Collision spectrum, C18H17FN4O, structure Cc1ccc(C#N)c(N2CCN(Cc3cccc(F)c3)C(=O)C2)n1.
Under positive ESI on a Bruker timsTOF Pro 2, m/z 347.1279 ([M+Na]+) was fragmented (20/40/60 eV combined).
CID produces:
strong (>30%): 347.1296
medium (5-30%): 162.0781 135.0670 163.0856 134.0597 91.0548 191.1048 176.0939
weak (<5%): 150.0782 106.0525 105.0453 79.0424 155.0169
Collision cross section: 183.6
